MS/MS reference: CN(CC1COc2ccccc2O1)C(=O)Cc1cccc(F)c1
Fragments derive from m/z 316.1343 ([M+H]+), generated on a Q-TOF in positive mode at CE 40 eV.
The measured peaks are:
small: 123.044 [C7H7O2+] / 119.049 [C8H7O+] / 107.050 [C7H7O+] / 103.054 [C8H7+] / 98.060 [C5H8NO+] / 95.049 [C6H7O+] / 91.054 [C7H7+] / 83.029 / 77.039 [C6H5+]
medium: 149.060 [C9H9O2+] / 121.065 [C8H9O+] / 121.029 [C7H5O2+] / 72.081 [C4H10N+] / 70.065 [C4H8N+]
large: 180.103 / 109.045 [C7H6F+]
Collision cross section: 167.4
